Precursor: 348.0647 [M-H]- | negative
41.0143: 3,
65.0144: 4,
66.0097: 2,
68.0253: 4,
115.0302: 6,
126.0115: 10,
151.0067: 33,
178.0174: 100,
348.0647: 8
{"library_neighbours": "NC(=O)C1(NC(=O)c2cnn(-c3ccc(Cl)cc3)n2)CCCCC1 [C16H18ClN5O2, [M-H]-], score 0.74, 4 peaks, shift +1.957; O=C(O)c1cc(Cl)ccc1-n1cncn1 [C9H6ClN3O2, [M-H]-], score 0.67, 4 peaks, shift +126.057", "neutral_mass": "349.0730", "formula": "C18H12ClN5O", "fragments": "178.0174 C8H5ClN3-, 68.0253 C2H2N3-", "smiles": "c1cc(-n2cnc(C(=O)Nc3cccc4ncccc34)n2)ccc1Cl", "instrument": "Orbitrap ID-X, MSn scans merged into one pseudo-MS2", "collision_energy": "stepped or merged NCE 20/30/40/60"}
